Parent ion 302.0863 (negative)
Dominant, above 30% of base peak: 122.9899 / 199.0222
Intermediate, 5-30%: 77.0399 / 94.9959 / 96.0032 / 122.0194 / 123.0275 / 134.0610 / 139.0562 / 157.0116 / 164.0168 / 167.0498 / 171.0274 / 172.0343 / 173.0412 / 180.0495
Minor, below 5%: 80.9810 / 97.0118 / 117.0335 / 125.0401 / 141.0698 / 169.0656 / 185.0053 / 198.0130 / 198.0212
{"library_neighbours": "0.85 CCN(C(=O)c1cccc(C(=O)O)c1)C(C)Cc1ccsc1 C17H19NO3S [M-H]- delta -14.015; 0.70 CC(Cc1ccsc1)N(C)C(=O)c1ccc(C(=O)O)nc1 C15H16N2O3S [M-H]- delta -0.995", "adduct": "[M-H]-", "formula": "C16H17NO3S", "fragments": "164.0168 C8H6NOS-, 94.9959 C5H3S-, 77.0399 C6H5-", "rdbe": "9", "groups": "carboxylic acid, amide, benzene ring, thiophene", "smiles": "CC(Cc1ccsc1)N(C)C(=O)c1cccc(C(=O)O)c1", "instrument": "Bruker timsTOF Pro 2", "collision_energy": "60 eV", "ccs": "173.4"}
